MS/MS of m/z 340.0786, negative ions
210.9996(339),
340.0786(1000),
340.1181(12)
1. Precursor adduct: [M-H]-
2. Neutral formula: C14H19N3O3S2
3. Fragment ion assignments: 210.9996 C8H7N2OS2-
4. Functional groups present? amide; alcohol; thioether; thiophene; pyrimidine
5. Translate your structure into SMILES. Cc1sc2nc(SCCCC(=O)NCCO)[nH]c(=O)c2c1C
6. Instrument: Orbitrap ID-X
7. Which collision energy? NCE 20%
